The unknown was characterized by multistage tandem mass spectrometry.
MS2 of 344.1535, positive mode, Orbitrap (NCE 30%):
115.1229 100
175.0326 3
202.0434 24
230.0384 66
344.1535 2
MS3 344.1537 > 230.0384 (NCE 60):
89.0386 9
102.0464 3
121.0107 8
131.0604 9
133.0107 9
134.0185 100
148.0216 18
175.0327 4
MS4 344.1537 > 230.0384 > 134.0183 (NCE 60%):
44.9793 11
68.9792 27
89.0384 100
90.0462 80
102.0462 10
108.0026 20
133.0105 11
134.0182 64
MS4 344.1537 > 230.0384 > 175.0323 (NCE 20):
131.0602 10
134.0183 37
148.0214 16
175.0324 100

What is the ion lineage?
C17H22N5OS+ -(C6H14N2)-> C11H8N3OS+ -(C2HNO)-> C9H7N2S+
1. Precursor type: [M+H]+
2. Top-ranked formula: C17H21N5OS
3. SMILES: c1(C(c2ccccc2)N2CCN(CC)CC2)sc2ncnn2c1O
